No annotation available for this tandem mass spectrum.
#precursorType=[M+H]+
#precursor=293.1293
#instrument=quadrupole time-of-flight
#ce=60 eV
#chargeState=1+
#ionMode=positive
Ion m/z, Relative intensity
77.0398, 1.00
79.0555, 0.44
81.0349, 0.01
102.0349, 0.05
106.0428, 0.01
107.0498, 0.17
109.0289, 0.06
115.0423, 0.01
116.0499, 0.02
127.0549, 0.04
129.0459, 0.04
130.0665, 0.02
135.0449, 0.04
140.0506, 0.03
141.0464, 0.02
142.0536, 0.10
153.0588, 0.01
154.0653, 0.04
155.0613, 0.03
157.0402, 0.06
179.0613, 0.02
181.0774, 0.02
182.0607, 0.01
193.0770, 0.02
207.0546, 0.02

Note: [M+H]+ assumed; M = 293.1293 - 1.0073 = 292.1220 Da.
Formula: C18H16N2O2, +2.9 ppm, RDBE 12 (one of 30 candidates at 10 ppm).
Subformula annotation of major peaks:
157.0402 C9H5N2O+, loss of C9H12O
142.0536 C9H6N2+, loss of C9H11O2
135.0449 C8H7O2+, loss of C10H10N2
129.0459 C8H5N2+, loss of C10H12O2
109.0289 C6H5O2+, loss of C12H12N2
107.0498 C7H7O+, loss of C11H10N2O
102.0349 C7H4N+, loss of C11H13NO2
79.0555 C6H7+, loss of C12H10N2O2
77.0398 C6H5+, loss of C12H12N2O2; phenyl
Confirmed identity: 1-(2-cyclopropylfuran-3-carbonyl)-1,2,3,4-tetrahydroquinoline-5-carbonitrile, C18H16N2O2, c1(C#N)cccc2c1CCCN2C(=O)c1ccoc1C1CC1
